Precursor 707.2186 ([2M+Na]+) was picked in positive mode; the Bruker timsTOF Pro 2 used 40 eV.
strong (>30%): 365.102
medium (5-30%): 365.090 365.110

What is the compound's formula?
C17H18N4O2S
